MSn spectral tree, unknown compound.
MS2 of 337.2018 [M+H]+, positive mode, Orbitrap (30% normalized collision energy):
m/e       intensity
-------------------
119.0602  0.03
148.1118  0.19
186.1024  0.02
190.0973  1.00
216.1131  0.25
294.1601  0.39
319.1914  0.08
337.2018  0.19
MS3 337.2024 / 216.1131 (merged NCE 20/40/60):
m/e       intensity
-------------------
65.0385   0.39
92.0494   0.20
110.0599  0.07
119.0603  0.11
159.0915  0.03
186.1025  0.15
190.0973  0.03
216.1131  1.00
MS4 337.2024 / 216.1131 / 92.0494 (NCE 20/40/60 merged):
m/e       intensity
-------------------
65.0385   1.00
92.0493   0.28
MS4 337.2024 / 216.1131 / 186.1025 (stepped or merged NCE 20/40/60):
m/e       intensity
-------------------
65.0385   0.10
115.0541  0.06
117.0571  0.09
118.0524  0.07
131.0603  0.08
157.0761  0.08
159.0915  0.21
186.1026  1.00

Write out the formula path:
C20H25N4O+, minus C8H11N gives C12H14N3O+, minus CH2O gives C11H12N3+
1. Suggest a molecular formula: C20H24N4O
2. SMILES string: Cc1ccc(C)c(N2CCN(C(=O)c3cc(C4CC4)ncn3)CC2)c1
